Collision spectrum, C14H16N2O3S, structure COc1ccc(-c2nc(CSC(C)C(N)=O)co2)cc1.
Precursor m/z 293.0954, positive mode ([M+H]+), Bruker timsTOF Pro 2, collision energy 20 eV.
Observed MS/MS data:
133.0654:16 160.0435:2 160.0763:20[C10H10NO+] 188.0714:100[C11H10NO2+] 220.0433:6[C11H10NO2S+] 248.0748:40[C13H14NO2S+] 250.0741:3 276.0694:8[C14H14NO3S+] 293.0962:26[C14H17N2O3S+]
